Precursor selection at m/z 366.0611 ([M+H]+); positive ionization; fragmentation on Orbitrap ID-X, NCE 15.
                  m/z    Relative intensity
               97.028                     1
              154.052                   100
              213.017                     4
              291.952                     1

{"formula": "C10H13FN5O7P", "precursor_ion": "C10H14FN5O7P+", "fragments": "154.052 C5H5FN5+", "class": "Purine nucleotides / Purine ribonucleotides", "smiles": "c12ncn(C3OC(COP(=O)(O)O)C(O)C3O)c1nc(F)nc2N", "name": "fludarabine phosphate"}
